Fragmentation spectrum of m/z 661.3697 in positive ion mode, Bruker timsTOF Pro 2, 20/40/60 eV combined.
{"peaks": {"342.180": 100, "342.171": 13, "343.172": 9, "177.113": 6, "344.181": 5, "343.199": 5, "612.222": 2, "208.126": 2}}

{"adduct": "[2M+Na]+", "formula": "C17H25N3O3", "fragments": "342.180 C17H25N3NaO3+"}
